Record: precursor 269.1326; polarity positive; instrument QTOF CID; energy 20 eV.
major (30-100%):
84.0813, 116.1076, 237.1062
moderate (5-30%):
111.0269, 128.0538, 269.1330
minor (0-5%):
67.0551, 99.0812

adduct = [M+H]+
neutral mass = 268.1245
neutral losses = CH4O (methanol) to 237.1062
formula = C13H20N2O2S
rdbe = 5
groups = methoxy; urea; thiophene
smiles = COC1(CNC(=O)NCCc2ccsc2)CCC1
